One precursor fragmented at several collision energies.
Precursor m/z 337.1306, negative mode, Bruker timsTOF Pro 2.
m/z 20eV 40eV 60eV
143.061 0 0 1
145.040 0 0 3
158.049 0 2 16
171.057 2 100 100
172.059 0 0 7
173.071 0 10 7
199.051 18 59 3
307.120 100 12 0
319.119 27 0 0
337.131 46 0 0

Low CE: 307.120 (C17H15N4O2-) most intense. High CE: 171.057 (C10H7N2O-) most intense.
Which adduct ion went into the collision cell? [M-H]-
Formula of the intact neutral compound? C18H18N4O3
Inferred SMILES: O=C(CCc1nc2ccccc2c(=O)[nH]1)NC(CO)c1ccccn1
